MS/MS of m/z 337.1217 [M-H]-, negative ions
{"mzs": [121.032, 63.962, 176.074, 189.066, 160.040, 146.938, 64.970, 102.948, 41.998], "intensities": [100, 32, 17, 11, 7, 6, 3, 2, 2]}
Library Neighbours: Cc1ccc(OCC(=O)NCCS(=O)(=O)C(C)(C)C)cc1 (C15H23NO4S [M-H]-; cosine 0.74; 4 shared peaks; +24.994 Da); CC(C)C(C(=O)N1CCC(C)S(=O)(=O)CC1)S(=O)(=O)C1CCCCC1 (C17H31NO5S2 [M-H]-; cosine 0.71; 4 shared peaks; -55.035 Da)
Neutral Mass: 338.1300
Formula: C16H22N2O4S
Smiles: C1C(S(=O)(=O)CC(C)C)CN1C(=O)CNC(=O)c1ccccc1
Instrument: Orbitrap ID-X
Collision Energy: NCE 30%
